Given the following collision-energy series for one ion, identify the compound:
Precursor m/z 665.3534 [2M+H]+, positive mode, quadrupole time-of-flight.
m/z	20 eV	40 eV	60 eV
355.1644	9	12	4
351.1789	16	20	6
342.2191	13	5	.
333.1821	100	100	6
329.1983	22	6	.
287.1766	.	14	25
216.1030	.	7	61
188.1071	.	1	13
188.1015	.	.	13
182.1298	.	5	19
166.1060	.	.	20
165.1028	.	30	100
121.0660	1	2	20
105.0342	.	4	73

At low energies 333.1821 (C18H25N2O4+) dominates the spectrum; 165.1028 (C9H13N2O+) does so at high energies.
Which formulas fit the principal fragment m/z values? 333.1821 C18H25N2O4+, 216.1030 C13H14NO2+, 165.1028 C9H13N2O+, 121.0660 C8H9O+, 105.0342 C7H5O+
Molecular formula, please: C18H24N2O4
Translate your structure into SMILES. CC(C)C(NC(=O)C1CCN(C(=O)c2ccccc2)CC1)C(=O)O
